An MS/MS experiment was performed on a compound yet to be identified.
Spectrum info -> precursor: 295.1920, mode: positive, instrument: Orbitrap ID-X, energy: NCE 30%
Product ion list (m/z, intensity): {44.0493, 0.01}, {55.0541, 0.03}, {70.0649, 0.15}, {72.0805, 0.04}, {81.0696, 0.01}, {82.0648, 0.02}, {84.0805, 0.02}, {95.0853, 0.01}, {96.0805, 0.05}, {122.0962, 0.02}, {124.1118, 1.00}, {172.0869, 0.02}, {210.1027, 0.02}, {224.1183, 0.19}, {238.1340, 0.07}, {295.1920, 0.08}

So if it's [M+H]+, the molecule itself is 295.1920 - 1.0073 = 294.1847 Da.
For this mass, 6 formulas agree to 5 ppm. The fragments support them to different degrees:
C18H22N4 +0.9 ppm, 100%
C15H31FS2 -1.4 ppm, 2%
C8H20F2N10 +2.3 ppm, 100%
C15H23FN4O -2.9 ppm, 82%
C10H26N6O2S +3.2 ppm, 92%
Fragment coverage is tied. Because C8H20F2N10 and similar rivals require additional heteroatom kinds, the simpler C18H22N4 is chosen (+0.9 ppm; RDBE 10).
Working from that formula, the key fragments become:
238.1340 C15H16N3+, loss of C3H7N
224.1183 C14H14N3+, loss of C4H9N
124.1118 C8H14N+, loss of C10H9N3
96.0805 C6H10N+, loss of C12H13N3
72.0805 C4H10N+, loss of C14H13N3
70.0649 C4H8N+, loss of C14H15N3
55.0541 C4H7+, loss of C14H16N4
Interpreted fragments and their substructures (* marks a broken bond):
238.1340 *CCC(CC*)Nc1cnc(-c2ccccc2)cn1
124.1118 *C1CCN(C2CC2)CC1
Annotated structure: N-(1-cyclopropylpiperidin-4-yl)-5-phenylpyrazin-2-amine (C18H22N4), c1ccc(-c2cnc(NC3CCN(C4CC4)CC3)cn2)cc1
